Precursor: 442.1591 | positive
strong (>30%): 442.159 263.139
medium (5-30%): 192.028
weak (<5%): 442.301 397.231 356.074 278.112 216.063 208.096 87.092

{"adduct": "[M+H]+", "formula": "C23H24FN3O3S", "fragments": "278.112 C14H17FN3S+, 263.139 C14H19N2O3+, 192.028 C10H7FNS+", "smiles": "n1c(-c2ccc(F)cc2)csc1CN1CCN(C(=O)COc2ccccc2OC)CC1", "instrument": "Orbitrap ID-X", "collision_energy": "NCE 20%"}
